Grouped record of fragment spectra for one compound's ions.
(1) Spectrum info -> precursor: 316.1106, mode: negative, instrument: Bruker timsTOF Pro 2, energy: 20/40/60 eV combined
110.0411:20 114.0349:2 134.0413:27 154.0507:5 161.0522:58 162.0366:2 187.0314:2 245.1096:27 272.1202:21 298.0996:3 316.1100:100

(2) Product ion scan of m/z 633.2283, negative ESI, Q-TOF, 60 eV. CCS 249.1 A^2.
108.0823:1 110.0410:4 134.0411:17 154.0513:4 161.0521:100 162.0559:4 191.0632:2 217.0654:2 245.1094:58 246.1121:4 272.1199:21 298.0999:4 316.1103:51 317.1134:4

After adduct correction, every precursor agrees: 317.1179 from 316.1106 as [M-H]-; 317.1178 from 633.2283 as [2M-H]-.
What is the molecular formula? C16H16FN3O3. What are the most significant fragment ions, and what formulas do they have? from the [M-H]- precursor, 272.1202 C15H15FN3O-; 161.0522 C9H6FN2-; 154.0507 C7H8NO3-. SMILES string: O=C(NC(CC1CC1)C(=O)O)c1cnn(-c2ccc(F)cc2)c1. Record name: 3-cyclopropyl-2-{[1-(4-fluorophenyl)-1H-pyrazol-4-yl]formamido}propanoic acid.
